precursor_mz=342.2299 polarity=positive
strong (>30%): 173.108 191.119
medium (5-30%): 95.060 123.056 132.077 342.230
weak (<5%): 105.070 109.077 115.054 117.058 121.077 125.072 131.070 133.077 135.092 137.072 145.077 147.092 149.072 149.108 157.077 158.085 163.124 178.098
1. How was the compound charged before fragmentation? [M+H]+
2. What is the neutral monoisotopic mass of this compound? 341.2216
3. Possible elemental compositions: C16H28FN5O2 (-0.2 ppm), C19H27N5O (+3.1 ppm), C15H33ClFN3O2 (-5.6 ppm), C16H33F2NO2S (+7.7 ppm), C13H32ClN5O3 (+9.5 ppm); 16 CHNOPSFCl formulas within 10 ppm
4. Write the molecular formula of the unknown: C19H27N5O
5. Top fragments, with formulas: 191.119 C11H15N2O+; 173.108 C11H13N2+; 163.124 C10H15N2+; 149.072 C8H9N2O+; 145.077 C9H9N2+; 133.077 C8H9N2+; 123.056 C6H7N2O+; 95.060 C5H7N2+
6. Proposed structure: Cn1cc(C(=O)N2CCCC(n3cccn3)C2)c(C2CCCCC2)n1
7. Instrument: Bruker timsTOF Pro 2
8. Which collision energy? 20/40/60 eV combined
9. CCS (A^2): 183.9
